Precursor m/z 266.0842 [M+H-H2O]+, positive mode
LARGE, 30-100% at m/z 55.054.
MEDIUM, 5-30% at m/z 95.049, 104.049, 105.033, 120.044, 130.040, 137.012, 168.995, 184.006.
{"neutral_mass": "283.0878", "candidate_formulas": "C13H17NO4S (-1.2 ppm), C14H10FN5O (+1.9 ppm), C11H11F2N5O2 (-2.1 ppm), C14H18FNS2 (+3.6 ppm); 12 CHNOPSFCl formulas within 5 ppm", "formula": "C13H17NO4S", "precursor_ion": "C13H16NO3S+", "fragments": "184.006 C7H6NO3S+, 168.995 C7H5O3S+, 105.033 C7H5O+, 95.049 C6H7O+, 55.054 C4H7+", "groups": "carboxylic acid; sulfonamide; benzene ring; piperidine", "smiles": "CC1CCCCN1S(=O)(=O)c1ccccc1C(=O)O", "instrument": "Orbitrap ID-X", "collision_energy": "NCE 60%"}
